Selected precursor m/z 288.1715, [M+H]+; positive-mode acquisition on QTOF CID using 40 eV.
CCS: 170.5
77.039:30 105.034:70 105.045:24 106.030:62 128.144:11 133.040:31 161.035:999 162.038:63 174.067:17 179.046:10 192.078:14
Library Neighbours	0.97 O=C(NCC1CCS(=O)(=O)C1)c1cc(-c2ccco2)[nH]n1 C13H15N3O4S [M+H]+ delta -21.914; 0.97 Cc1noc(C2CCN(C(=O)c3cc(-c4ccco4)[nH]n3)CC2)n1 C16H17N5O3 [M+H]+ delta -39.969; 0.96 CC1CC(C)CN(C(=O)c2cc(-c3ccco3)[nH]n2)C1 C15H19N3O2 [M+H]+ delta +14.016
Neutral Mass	287.1634
Formula	C16H21N3O2
Fragments	161.035 C8H5N2O2+; 133.040 C7H5N2O+
Groups	amide, furan, pyrazole
Smiles	CN(CC1CCCCC1)C(=O)c1cc(-c2ccco2)[nH]n1
